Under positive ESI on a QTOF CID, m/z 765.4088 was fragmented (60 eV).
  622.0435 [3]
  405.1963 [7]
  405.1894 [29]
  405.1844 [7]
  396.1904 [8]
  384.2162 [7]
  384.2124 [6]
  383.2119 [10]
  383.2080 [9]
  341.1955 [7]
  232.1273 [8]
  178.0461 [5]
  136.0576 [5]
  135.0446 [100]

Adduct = [2M+H]+
Formula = C21H26N4O3
Fragments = 383.2080 C21H27N4O3+, 135.0446 C8H7O2+
Smiles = COc1ccccc1C(=O)N1CCCC(N(Cc2cncnc2)C(C)=O)CC1
